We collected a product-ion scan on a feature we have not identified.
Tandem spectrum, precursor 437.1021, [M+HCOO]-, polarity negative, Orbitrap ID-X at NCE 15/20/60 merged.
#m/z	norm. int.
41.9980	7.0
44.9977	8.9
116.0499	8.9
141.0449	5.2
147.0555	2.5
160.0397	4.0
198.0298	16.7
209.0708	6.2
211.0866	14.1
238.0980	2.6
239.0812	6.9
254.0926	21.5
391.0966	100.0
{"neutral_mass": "392.1040", "precursor_ion": "C22H18ClN4O4-", "fragments": "391.0966 C21H16ClN4O2-, 116.0499 C8H6N-, 41.9980 CNO-", "neutral_losses": "CH2O2 (formic acid from the adduct) to 391.0966", "diagnostic_ions": "41.9980 = cyanate", "formula": "C21H17ClN4O2", "rdbe": "15", "groups": "amide, benzene ring, indole, pyrrolidine, aryl chloride", "name": "4-{2-[3-(3-CHLOROPHENYL)-1,2,4-OXADIAZOL-5-YL]PYRROLIDINE-1-CARBONYL}-1H-INDOLE", "smiles": "O=C(c1cccc2[nH]ccc12)N1CCCC1c1nc(-c2cccc(Cl)c2)no1"}
